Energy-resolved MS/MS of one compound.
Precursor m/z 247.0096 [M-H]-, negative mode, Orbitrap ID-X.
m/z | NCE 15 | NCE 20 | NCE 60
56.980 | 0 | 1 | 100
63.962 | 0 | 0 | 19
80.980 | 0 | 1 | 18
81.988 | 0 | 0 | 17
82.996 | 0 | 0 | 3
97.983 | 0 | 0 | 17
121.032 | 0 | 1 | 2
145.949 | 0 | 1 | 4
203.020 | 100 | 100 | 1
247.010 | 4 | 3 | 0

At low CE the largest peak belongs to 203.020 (C8H11O2S2-); by high CE, 56.980 (C2HS-) is largest.
Empirical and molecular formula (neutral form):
C9H12O4S2
SMILES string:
CC(C)(C)S(=O)(=O)c1ccc(C(=O)O)s1
Molecule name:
5-(2-Methyl-propane-2-sulfonyl)-thiophene-2-carboxylic acid
